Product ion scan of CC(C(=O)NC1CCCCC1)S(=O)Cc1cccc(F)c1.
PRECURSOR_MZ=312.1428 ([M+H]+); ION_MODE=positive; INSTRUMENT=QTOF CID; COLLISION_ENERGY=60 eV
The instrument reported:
67.054 : 11 (C5H7+), 72.044 : 2 (C3H6NO+), 74.060 : 23 (C3H8NO+), 82.077 : 3 (C6H10+), 83.029 : 28, 83.085 : 4 (C6H11+),
89.039 : 3 (C7H5+), 109.045 : 100 (C7H6F+), 126.092 : 3 (C7H12NO+)
